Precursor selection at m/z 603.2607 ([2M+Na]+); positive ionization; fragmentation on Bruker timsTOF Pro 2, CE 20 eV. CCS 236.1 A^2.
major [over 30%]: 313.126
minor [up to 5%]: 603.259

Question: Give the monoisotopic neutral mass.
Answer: 290.1354
Question: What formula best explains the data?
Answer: C12H17F3N4O
